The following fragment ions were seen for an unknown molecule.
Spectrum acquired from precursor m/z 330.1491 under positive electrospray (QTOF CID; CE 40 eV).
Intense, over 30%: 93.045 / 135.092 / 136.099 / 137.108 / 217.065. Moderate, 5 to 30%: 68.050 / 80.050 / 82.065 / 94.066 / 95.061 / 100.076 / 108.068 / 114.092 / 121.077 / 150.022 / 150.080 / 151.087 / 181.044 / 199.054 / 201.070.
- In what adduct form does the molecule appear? [M+H]+
- Best-fit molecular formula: C14H23N3O4S
- Write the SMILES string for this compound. C1CCCc2c1nn(C)c2S(=O)(=O)N1CC(OC)CC1CO
